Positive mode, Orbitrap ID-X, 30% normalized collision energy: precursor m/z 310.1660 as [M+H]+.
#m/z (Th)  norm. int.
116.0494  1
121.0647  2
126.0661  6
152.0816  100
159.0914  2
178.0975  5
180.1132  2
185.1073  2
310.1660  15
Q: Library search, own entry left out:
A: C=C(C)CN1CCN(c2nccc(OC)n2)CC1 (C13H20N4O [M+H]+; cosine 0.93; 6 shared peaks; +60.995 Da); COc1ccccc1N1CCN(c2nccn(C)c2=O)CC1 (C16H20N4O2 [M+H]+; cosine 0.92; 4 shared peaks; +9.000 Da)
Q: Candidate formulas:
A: C17H27NS2 (+0.7 ppm), C17H19N5O (-0.8 ppm), C9H21ClFN9 (-1.7 ppm), C12H19F4N5 (+3.4 ppm), C14H20FN5O2 (-4.5 ppm); 11 CHNOPSFCl formulas within 5 ppm
Q: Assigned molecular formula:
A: C17H19N5O
Q: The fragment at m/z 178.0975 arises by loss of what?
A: C8H8N2
Q: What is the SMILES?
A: COc1ccnc(N2CCN(Cc3ccc(C#N)cc3)CC2)n1
Q: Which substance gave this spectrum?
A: 4-{[4-(4-methoxypyrimidin-2-yl)piperazin-1-yl]methyl}benzonitrile
